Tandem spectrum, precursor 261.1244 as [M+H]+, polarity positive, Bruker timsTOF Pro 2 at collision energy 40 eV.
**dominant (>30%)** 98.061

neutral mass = 260.1161
formula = C14H16N2O3
name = 1-[2-(3,4-dihydro-2H-1,4-benzoxazin-4-yl)-2-oxoethyl]pyrrolidin-2-one
smiles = N1(CC(=O)N2CCOc3ccccc32)CCCC1=O
